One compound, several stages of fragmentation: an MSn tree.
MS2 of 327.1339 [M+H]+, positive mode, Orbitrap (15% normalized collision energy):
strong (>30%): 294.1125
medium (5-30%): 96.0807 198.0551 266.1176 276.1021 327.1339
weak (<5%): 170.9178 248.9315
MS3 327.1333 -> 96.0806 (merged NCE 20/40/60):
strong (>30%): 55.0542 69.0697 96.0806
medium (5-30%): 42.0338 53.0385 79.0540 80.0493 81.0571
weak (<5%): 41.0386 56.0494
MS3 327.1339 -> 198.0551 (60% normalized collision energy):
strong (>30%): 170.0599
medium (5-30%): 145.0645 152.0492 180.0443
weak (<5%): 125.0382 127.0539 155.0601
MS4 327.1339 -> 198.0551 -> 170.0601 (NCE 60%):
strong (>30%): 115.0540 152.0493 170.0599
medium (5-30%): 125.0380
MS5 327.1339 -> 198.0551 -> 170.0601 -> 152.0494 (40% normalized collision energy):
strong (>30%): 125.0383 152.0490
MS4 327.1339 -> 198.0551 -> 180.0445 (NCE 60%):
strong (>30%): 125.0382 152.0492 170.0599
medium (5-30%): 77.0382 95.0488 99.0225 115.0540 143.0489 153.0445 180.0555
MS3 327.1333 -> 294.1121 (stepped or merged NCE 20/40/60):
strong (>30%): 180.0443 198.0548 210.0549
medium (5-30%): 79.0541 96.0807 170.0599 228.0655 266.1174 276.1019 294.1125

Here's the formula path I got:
C18H19N2O4+ -(C12H9NO4)-> C6H10N+
C18H19N2O4+ -(C6H11NO2)-> C12H8NO2+ -(CO)-> C11H8NO+ -(H2O)-> C11H6N+
C18H19N2O4+ -(C6H11NO2)-> C12H8NO2+ -(H2O)-> C12H6NO+
C18H19N2O4+ -(H3NO)-> C18H16NO3+
Formula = C18H18N2O4
Class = Isoquinolones and derivatives
Smiles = O=C(CCCCCN1C(=O)c2cccc3cccc(c23)C1=O)NO
Name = scriptaid
